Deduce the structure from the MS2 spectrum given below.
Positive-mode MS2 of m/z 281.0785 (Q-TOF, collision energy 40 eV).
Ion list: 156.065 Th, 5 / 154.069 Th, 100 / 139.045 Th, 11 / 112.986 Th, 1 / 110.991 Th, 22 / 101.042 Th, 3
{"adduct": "[M+H]+", "formula": "C13H16N2OS2", "smiles": "CCc1nc(CCNC(=O)c2cccs2)sc1C"}
